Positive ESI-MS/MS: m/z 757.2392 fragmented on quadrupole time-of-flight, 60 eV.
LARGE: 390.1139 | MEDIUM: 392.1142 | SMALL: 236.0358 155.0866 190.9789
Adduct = [2M+Na]+
Formula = C21H21NO3S
Fragments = 390.1139 C21H21NNaO3S+; 236.0358 C9H11NNaO3S+
Groups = amide, sulfone, benzene ring
Smiles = CCS(=O)(=O)c1ccccc1C(=O)NC(C)c1cccc2ccccc12
Name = 2-(ethanesulfonyl)-N-[1-(naphthalen-1-yl)ethyl]benzamide
